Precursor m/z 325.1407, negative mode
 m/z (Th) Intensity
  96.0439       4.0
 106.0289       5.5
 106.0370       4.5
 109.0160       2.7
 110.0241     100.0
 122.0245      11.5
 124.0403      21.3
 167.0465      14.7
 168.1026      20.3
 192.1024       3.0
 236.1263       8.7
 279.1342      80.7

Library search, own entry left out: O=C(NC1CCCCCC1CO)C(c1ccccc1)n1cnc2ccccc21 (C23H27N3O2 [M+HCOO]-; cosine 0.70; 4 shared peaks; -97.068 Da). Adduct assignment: [M+HCOO]-. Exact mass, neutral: 280.1423. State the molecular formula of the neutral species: C14H20N2O4. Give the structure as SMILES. CC1(C)CCCC1(O)CNC(=O)c1cc(C(N)=O)co1. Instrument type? Bruker timsTOF Pro 2. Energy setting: 40 eV. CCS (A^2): 185.8.
